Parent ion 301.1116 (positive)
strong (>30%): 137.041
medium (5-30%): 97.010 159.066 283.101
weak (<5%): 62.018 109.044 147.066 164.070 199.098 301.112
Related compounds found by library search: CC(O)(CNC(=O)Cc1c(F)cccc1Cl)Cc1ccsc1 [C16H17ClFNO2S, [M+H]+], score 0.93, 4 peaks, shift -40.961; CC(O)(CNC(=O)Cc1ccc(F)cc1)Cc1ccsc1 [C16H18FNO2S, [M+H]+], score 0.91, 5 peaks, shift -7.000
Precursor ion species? [M+H]+
Neutral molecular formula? C15H16N4OS
What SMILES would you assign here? CC(O)(CNc1ncnc2cnccc12)Cc1ccsc1
Which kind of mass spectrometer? Orbitrap ID-X
Energy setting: NCE 30
